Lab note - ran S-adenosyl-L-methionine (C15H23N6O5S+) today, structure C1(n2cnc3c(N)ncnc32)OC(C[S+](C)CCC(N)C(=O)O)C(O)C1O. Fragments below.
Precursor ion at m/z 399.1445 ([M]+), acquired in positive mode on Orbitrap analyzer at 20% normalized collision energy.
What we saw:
mz <- c(97.028, 102.055, 136.062, 145.032, 163.042, 250.094, 264.090, 298.097)
h <- c(58, 162, 227, 21, 22, 999, 59, 204)
